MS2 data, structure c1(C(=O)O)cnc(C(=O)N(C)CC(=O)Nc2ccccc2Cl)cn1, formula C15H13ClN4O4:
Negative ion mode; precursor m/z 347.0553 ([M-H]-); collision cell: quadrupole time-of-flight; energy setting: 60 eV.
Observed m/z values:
(79.0307 1.000) <C4H3N2->
(126.0112 0.823) <C6H5ClN->
(90.0348 0.577) <C6H4N->
(133.0272 0.285)
(148.0505 0.213) <C7H6N3O->
(106.0407 0.133) <C5H4N3->
(107.0479 0.103)
(93.0457 0.101) <C5H5N2->
(105.0333 0.077) <C7H5O->
(67.0306 0.075) <C3H3N2->
(108.0321 0.050)
(150.0122 0.049) <C8H5ClN->
(107.0233 0.034) <C5H3N2O->
(122.0754 0.029)
(118.0405 0.023) <C6H4N3->
